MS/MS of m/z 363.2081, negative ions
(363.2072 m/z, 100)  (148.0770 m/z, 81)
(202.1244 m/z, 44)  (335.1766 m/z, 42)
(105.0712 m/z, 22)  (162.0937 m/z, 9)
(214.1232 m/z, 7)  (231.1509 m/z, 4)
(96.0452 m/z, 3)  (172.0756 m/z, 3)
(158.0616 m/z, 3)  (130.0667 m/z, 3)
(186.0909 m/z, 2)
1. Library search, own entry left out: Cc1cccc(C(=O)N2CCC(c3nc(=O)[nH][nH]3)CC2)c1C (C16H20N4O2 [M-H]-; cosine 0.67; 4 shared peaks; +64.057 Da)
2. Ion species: [M-H]-
3. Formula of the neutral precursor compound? C23H28N2O2
4. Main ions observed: 335.1766 C21H23N2O2-; 202.1244 C13H16NO-; 162.0937 C10H12NO-; 148.0770 C9H10NO-; 105.0712 C8H9-
5. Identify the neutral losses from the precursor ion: C2H4 (ethylene) to 335.1766
6. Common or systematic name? N-[1-(2,3-dimethylbenzoyl)-3-methylpyrrolidin-3-yl]-2,3-dimethylbenzamide
7. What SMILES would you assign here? Cc1cccc(C(=O)NC2(C)CCN(C(=O)c3cccc(C)c3C)C2)c1C
8. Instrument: Bruker timsTOF Pro 2
9. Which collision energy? 40 eV
10. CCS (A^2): 195.6
